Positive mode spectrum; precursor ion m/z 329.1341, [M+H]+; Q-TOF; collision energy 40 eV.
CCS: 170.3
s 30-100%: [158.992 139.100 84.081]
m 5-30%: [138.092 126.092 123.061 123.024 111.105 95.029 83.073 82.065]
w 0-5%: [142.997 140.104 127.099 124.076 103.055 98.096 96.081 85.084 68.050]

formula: C15H21FN2O3S
precursor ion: C15H22FN2O3S+
fragments: 158.992 C6H4FO2S+; 139.100 C8H13NO+; 84.081 C5H10N+
diagnostic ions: 84.081 = tetrahydropyridinium (piperidine type)
rdbe: 6
smiles: CNC1CCCN(C(=O)C(C)S(=O)(=O)c2ccc(F)cc2)C1
